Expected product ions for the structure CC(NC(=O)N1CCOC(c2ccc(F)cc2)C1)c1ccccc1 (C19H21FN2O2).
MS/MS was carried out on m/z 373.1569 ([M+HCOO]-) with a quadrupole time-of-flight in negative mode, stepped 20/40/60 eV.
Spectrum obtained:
# Dominant, >30%
150.0716 [C9H9FN-]	180.0832 [C10H11FNO-]	327.1510 [C19H20FN2O2-]
# Intermediate, 5-30%
119.0515	137.0408 [C8H6FO-]	164.1088	326.1626
